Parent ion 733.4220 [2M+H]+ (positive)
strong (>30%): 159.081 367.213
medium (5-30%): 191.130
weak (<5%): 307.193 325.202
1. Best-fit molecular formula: C21H26N4O2
2. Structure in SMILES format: CC(=O)Nc1c[nH]nc1C1CCCN(C(=O)c2ccc3c(c2)CCCC3)C1
3. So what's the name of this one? N-{3-[1-(5,6,7,8-tetrahydronaphthalene-2-carbonyl)piperidin-3-yl]-1H-pyrazol-4-yl}acetamide
4. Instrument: Bruker timsTOF Pro 2
5. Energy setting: stepped 20/40/60 eV
6. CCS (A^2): 276.2
